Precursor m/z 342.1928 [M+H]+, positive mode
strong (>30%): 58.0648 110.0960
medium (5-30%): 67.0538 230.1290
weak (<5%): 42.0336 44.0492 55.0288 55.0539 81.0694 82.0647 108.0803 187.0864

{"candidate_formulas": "C18H23N5O2 (+1.0 ppm), C14H28FNO7 (+1.6 ppm), C16H28N3O3P (-3.8 ppm), C17H27NO6 (+4.9 ppm); 17 CHNOPSFCl formulas within 5 ppm", "formula": "C18H23N5O2", "fragments": "230.1290 C13H16N3O+; 110.0960 C7H12N+; 58.0648 C3H8N+", "smiles": "CC(C)c1noc(CN2CCCC(COc3cc(C#N)ccn3)C2)n1", "instrument": "Orbitrap ID-X", "collision_energy": "60% (normalized)"}
